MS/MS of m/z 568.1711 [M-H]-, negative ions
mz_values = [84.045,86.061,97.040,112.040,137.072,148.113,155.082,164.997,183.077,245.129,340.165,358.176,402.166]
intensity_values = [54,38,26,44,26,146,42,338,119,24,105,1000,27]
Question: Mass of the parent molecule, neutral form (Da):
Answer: 569.1785
Question: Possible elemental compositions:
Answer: C26H27F4N3O7 (-0.2 ppm), C20H33Cl2F4N5O5 (-2.0 ppm), C18H33F5N7O2PS2 (-2.0 ppm), C22H35ClF2N5O4PS (-3.5 ppm); 291 CHNOPSFCl formulas within 5 ppm
Question: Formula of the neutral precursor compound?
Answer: C26H27F4N3O7
Question: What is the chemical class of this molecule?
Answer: Organic acids and derivatives > Peptidomimetics > Hybrid peptides
Question: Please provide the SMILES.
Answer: CC(NC(=O)C(=O)Nc1ccccc1C(C)(C)C)C(=O)NC(CC(=O)O)C(=O)COc1c(F)c(F)cc(F)c1F
Question: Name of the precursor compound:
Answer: Emricasan
Question: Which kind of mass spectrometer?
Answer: Orbitrap ID-X
Question: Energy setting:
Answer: NCE 15/20/60 merged
